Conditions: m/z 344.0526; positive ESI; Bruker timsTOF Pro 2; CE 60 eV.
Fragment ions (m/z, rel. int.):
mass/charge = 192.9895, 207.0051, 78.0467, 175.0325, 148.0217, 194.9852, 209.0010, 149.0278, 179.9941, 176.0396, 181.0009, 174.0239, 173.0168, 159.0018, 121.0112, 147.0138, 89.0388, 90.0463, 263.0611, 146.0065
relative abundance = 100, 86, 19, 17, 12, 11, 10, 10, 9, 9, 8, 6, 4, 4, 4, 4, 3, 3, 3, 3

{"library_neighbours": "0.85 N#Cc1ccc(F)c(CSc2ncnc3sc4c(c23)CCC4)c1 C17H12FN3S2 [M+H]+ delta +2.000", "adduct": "[M+H]+", "candidate_formulas": "C16H13N3O2S2 (+1.2 ppm), C16H8ClF2N5 (+4.9 ppm), C9H15Cl2F4N3O2 (-7.1 ppm), C10H13ClF3N5OS (-8.2 ppm), C13H14ClF4NOS (+9.5 ppm); 109 CHNOPSFCl formulas within 10 ppm", "formula": "C16H13N3O2S2", "fragments": "207.0051 C9H7N2S2+; 192.9895 C8H5N2S2+; 176.0396 C9H8N2S+; 175.0325 C9H7N2S+; 174.0239 C9H6N2S+; 173.0168 C9H5N2S+; 159.0018 C8H3N2S+; 78.0467 C6H6+", "smiles": "S(Cc1ccc([N+](=O)[O-])cc1)c1ncnc2sc3c(c12)CCC3"}
